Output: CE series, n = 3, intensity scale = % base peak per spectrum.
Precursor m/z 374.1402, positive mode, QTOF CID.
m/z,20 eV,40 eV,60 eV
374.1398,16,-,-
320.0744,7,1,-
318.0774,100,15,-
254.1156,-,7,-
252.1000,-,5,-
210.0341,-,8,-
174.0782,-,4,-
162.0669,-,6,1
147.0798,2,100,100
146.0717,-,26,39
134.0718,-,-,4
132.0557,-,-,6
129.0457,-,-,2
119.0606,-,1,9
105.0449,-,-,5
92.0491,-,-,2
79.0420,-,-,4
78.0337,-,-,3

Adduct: [M+H]+
Formula: C16H19N7O2S
Smiles: c1(S(=O)(=O)Nc2nn(C(C)(C)C)cc2C#N)cnc2c(c1)c(C)nn2C
